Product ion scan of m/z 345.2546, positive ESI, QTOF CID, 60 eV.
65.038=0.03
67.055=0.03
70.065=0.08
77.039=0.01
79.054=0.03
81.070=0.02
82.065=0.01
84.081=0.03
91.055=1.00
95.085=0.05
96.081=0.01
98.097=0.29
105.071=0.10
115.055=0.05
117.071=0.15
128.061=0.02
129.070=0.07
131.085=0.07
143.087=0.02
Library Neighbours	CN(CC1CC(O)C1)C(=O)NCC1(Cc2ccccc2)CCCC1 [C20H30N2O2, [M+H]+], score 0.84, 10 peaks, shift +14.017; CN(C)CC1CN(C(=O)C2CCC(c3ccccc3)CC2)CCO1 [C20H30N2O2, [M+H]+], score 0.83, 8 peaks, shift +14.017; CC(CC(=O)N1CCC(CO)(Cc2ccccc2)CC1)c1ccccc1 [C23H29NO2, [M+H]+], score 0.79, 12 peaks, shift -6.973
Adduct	[M+H]+
Neutral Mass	344.2464
Formula	C21H32N2O2
Smiles	CN(CC(=O)O)C1CCN(CC2CCC(c3ccccc3)CC2)CC1
